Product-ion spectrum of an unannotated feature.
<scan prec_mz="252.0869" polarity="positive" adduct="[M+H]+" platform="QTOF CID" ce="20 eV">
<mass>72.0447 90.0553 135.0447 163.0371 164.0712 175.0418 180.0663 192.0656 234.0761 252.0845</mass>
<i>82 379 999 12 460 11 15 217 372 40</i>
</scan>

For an [M+H]+ ion, the uncharged species has mass 252.0869 - 1.0073 = 251.0796 Da.
10 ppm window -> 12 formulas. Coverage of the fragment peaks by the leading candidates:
C12H13NO5 +1.0 ppm, 99%
C9H14FNO6 -3.6 ppm, 81%
C7H14ClN5O3 +4.4 ppm, 100%
C10H10FN5O2 -8.9 ppm, 100%
Rather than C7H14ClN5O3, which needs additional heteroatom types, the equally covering C12H13NO5 is selected (+1.0 ppm, RDBE 7).
Fragment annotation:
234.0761 C12H12NO4+, loss of water (H2O)
192.0656 C10H10NO3+, loss of acetic acid (C2H4O2)
164.0712 C9H10NO2+, loss of C3H4O3
135.0447 C8H7O2+, loss of C4H7NO3; methylenedioxybenzyl or methoxybenzoyl
90.0553 C3H8NO2+, loss of C9H6O3
72.0447 C3H6NO+, loss of C9H8O4
Hit: 3-[2-(1,3-dioxaindan-5-yl)acetamido]propanoic acid, C12H13NO5, O=C(O)CCNC(=O)Cc1ccc2c(c1)OCO2
